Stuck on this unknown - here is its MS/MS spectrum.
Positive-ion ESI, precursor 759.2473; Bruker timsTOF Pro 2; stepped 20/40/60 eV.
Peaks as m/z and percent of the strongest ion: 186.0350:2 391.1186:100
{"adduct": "[2M+Na]+", "formula": "C16H18F2N4O4", "smiles": "Cc1noc(C2(NC(=O)c3ccc(OCC(F)F)nc3)CCOCC2)n1"}
